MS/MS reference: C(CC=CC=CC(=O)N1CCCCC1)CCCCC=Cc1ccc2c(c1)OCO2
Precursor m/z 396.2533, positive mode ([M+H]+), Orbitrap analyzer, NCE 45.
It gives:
dominant: 135.0438 [C8H7O2+]
intermediate: 69.0696 [C5H9+] / 81.0332 [C5H5O+] / 84.0805 [C5H10N+] / 86.0961 [C5H12N+] / 98.0962 [C6H12N+] / 112.0754 [C6H10NO+] / 131.0489 [C9H7O+] / 161.0595 [C10H9O2+] / 187.0753 [C12H11O2+]
minor: 53.0384 [C4H5+] / 67.0540 [C5H7+] / 103.0539 [C8H7+] / 107.0487 [C7H7O+] / 145.0647 [C10H9O+] / 157.0648 [C11H9O+]
